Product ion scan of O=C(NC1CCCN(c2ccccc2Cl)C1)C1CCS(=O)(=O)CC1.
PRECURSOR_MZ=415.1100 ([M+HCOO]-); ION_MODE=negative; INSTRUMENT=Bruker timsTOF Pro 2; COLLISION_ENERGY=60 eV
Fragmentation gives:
63.9629 472 O2S-
78.9861 41 CH3O2S-
84.0458 48 C4H6NO-
90.0360 154 C6H4N-
93.0506 44
94.0283 32 C5H4NO-
97.0107 65
108.0448 29 C6H6NO-
112.0770 460 C6H10NO-
125.0973 54 C8H13O-
126.0104 999 C6H5ClN-
164.9990 48
207.0620 69
209.0855 184
277.1121 237
305.1442 222 C17H22ClN2O-
Ion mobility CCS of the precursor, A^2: 201.1
